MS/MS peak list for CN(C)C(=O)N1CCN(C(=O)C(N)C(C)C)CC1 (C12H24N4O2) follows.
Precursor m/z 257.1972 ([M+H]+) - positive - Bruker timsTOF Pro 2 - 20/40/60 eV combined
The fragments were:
strong (>30%): 113.0715 158.1292
medium (5-30%): 72.0451 72.0815 257.1978
weak (<5%): 85.0770
Ion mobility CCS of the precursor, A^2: 157.1
